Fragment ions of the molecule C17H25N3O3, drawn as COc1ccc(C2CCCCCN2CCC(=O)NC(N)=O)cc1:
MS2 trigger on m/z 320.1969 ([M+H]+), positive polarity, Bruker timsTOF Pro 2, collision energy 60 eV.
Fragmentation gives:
pic 77.038 intensité 14
pic 78.046 intensité 9
pic 91.054 intensité 24
pic 115.054 intensité 8
pic 121.065 intensité 100
pic 129.070 intensité 7
pic 144.057 intensité 9
pic 145.065 intensité 11
CCS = 175.1
